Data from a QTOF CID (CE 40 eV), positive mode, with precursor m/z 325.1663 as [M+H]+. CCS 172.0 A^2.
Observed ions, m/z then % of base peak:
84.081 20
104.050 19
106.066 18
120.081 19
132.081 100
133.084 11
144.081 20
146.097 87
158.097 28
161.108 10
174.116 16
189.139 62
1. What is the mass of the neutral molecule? 324.1586
2. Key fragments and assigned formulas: 189.139 C12H17N2+, 158.097 C11H12N+, 146.097 C10H12N+, 144.081 C10H10N+, 132.081 C9H10N+
3. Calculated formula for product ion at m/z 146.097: C10H12N+
4. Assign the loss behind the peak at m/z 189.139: C6H4N2O2
5. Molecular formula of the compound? C18H20N4O2
6. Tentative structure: N1(Cc2nc(-c3ccoc3)no2)CCCN(c2ccccc2)CC1
